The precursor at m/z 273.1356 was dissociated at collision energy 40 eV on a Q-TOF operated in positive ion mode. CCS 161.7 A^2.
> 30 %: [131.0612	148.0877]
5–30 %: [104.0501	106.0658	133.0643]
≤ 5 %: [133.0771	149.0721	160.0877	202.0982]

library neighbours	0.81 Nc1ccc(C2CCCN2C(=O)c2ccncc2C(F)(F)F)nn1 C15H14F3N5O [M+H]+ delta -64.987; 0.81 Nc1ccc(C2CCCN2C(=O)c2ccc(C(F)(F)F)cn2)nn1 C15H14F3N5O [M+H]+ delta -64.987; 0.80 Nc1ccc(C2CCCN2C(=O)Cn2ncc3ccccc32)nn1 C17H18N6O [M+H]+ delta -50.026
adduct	[M+H]+
formula	C14H16N4O2
smiles	CCc1cccnc1-c1noc(C2CN(C(C)=O)C2)n1
